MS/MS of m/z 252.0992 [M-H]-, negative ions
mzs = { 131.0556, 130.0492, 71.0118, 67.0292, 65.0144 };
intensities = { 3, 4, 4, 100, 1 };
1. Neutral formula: C11H15N3O4
2. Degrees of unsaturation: 6
3. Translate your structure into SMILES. O=C(O)C1COCCN1C(=O)CCn1cccn1
4. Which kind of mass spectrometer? Bruker timsTOF Pro 2
5. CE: 60 eV
6. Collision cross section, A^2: 167.4
